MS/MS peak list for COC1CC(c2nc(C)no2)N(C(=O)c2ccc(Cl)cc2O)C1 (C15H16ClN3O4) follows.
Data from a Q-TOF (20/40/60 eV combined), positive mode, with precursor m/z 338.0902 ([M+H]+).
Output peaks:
**High (over 30%)** 184.1088; 154.9904; 100.0764
**Mid (5 to 30%)** 126.9954; 99.0004; 68.0501
**Low (up to 5%)** 72.9841
